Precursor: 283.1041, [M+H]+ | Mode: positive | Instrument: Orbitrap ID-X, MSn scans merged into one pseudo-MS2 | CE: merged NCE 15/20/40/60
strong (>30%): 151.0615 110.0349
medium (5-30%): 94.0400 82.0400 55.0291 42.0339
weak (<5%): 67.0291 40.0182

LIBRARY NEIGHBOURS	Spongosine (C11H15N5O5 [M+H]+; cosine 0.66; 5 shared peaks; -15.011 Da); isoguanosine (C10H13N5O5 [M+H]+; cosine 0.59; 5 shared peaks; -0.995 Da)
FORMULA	C11H14N4O5
PRECURSOR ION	C11H15N4O5+
SMILES	C1(O)C(CO)OC(n2cnc3c(=O)n(C)cnc32)C1O
NAME	1-Methylinosine
